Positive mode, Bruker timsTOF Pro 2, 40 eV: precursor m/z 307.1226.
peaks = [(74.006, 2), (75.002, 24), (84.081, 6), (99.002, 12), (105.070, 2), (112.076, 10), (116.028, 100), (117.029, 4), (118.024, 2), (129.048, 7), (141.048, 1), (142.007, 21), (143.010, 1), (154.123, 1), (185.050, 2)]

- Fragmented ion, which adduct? [M+H]+
- Possible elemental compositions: C14H18N4O2S (+0.9 ppm), C12H23N2O3PS (-4.5 ppm), C13H20ClF5 (-6.7 ppm), C10H14N10S (+9.7 ppm); 42 CHNOPSFCl formulas within 10 ppm
- Molecular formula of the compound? C14H18N4O2S
- Putative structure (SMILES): Cc1nnc(NC(=O)NCCOc2c(C)cccc2C)s1
